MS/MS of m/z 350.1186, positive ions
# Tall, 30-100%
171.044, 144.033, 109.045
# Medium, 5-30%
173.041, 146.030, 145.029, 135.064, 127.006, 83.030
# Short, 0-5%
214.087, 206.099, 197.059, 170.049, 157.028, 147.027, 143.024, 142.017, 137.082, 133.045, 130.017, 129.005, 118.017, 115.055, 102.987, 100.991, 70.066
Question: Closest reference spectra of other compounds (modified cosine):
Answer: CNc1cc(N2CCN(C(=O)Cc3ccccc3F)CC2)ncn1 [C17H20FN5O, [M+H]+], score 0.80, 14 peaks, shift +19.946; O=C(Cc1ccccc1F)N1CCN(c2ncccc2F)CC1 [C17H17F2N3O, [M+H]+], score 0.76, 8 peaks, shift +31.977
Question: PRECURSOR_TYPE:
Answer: [M+H]+
Question: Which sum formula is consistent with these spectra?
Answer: C16H17ClFN5O
Question: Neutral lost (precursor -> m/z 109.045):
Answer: C9H12ClN5O
Question: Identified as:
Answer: 1-[4-(6-amino-5-chloropyrimidin-4-yl)piperazin-1-yl]-2-(2-fluorophenyl)ethan-1-one
Question: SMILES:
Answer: Nc1ncnc(N2CCN(C(=O)Cc3ccccc3F)CC2)c1Cl
Question: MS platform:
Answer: Bruker timsTOF Pro 2
Question: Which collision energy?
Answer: 60 eV
Question: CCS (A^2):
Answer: 164.6
